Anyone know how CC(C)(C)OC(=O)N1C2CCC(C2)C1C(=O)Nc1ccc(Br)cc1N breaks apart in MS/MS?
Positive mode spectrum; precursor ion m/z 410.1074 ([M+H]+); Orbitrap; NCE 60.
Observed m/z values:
MODERATE: 68.049,196.971 | MAJOR: 96.080
